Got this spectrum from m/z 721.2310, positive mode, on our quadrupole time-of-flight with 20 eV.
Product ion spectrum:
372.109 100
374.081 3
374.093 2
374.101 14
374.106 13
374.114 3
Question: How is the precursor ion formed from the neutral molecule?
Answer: [2M+Na]+
Question: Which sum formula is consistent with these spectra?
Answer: C17H20ClN3O3
Question: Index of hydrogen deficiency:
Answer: 9
